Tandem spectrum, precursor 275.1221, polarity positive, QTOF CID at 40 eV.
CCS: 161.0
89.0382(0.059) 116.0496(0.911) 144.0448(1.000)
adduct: [M+H]+
candidate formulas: C12H19FN2O2S (-1.1 ppm), C10H13F3N6 (-2.0 ppm), C15H18N2OS (+3.1 ppm); 26 CHNOPSFCl formulas within 10 ppm
formula: C15H18N2OS
precursor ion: C15H19N2OS+
fragments: 144.0448 C9H6NO+, 116.0496 C8H6N+
groups: amide; thioether; benzene ring; indole
smiles: c1ccc2[nH]ccc2c1C(=O)N1CCSC(C)(C)C1
